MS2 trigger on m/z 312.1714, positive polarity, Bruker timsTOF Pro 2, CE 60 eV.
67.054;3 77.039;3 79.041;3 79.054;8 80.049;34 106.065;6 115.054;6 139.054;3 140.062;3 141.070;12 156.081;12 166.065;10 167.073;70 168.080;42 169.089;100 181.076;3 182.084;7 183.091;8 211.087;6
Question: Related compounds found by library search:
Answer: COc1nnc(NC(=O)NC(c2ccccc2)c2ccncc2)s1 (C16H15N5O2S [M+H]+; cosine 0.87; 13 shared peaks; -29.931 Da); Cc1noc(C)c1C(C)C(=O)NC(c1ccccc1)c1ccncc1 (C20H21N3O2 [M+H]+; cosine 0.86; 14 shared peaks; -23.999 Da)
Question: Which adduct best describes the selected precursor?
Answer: [M+H]+
Question: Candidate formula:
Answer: C18H21N3O2
Question: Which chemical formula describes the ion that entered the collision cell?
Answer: C18H22N3O2+
Question: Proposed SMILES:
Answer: O=C(NCC1CCCO1)NC(c1ccccc1)c1ccncc1
Question: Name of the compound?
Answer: 3-[(oxolan-2-yl)methyl]-1-[phenyl(pyridin-4-yl)methyl]urea
